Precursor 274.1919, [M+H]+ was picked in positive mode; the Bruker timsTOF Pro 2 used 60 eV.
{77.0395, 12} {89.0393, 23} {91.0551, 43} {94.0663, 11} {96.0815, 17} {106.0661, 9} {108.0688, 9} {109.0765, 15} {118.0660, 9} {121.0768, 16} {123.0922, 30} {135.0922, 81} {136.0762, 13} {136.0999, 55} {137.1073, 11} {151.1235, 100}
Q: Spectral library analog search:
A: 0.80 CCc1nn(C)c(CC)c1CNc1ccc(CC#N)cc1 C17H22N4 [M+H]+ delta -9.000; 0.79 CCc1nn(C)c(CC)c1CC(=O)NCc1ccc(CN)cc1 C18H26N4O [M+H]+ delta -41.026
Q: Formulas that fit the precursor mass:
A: C16H23N3O (+1.9 ppm), C14H28NO2P (-4.2 ppm), C15H28ClNO (-4.8 ppm), C11H23F4N3 (+6.6 ppm), C9H20FN9 (+7.5 ppm); 6 CHNOPSFCl formulas within 10 ppm
Q: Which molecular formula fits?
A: C16H23N3O
Q: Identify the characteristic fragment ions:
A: 91.0551 = benzyl/tropylium, 77.0395 = phenyl
Q: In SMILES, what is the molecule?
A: C(Nc1cccc(CO)c1)c1c(CC)nn(C)c1CC
